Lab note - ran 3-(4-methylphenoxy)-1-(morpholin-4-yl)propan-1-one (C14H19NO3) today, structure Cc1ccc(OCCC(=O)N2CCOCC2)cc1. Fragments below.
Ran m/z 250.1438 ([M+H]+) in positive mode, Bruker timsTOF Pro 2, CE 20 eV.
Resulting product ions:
       mz        RA     label
  250.145       368 C14H20NO3+
  163.076       266 C10H11O2+
  142.087       999 C7H12NO2+
  121.066        90    C8H9O+
  114.056       151  C5H8NO2+
   88.077       364  C4H10NO+
CCS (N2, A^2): 160.5
